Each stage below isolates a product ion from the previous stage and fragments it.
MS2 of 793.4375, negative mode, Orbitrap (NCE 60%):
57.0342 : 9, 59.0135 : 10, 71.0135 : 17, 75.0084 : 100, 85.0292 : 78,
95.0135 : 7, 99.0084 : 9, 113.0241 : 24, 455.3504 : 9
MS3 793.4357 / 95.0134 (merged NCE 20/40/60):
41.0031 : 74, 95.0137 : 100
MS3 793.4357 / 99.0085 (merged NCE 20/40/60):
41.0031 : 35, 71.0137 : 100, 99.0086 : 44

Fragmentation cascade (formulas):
C42H65O14-, minus C37H62O12 gives C5H3O2-
C42H65O14-, minus C38H62O11 gives C4H3O3-
Question: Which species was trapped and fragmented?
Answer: [M-H]-
Question: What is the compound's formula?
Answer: C42H66O14
Question: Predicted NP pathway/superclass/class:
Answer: Terpenoids / Triterpenoids
Question: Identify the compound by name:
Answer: Wedelin
Question: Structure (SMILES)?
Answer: OC1C(O)C(OC2CCC3(C)C(CCC4(C)C3CC=C3C5CC(C)(C)CCC5(C(=O)OC5OC(CO)C(O)C(O)C5O)CCC34C)C2(C)C)OC(C(=O)O)C1O
